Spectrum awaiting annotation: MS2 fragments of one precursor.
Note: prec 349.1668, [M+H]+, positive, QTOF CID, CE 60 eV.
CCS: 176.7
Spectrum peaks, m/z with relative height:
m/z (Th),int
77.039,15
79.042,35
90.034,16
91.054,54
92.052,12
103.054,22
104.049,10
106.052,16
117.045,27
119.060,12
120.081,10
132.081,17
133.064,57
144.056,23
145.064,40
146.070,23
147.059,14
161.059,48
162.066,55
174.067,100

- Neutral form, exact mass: 348.1586
- From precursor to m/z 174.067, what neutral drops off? C11H13NO
- Marker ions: 77.039 = phenyl
- Best-fit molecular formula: C20H20N4O2
- SMILES: O=C(COc1cccc(-n2cncn2)c1)NC1(c2ccccc2)CCC1
